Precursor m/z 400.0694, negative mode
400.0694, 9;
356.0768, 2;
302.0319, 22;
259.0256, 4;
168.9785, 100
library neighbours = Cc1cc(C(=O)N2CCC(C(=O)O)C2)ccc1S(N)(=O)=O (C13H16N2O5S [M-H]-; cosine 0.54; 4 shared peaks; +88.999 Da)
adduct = [M-H]-
formula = C17H15ClF3N3O3
fragments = 302.0319 C12H8ClF3N3O-, 259.0256 C11H7ClF3N2-, 168.9785 C4HClF3N2-
smiles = O=C(NCC1(C(=O)O)CC1)c1ccc(Cn2cc(Cl)c(C(F)(F)F)n2)cc1
instrument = Bruker timsTOF Pro 2
collision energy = 40 eV
ccs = 201.2
